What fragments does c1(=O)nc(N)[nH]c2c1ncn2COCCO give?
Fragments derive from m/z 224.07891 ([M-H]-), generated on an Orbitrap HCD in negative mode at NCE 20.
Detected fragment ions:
224.07800 ... 100 [C8H10N5O3-] | 162.04161 ... 7 [C6H4N5O-] | 150.04160 ... 11 [C5H4N5O-]
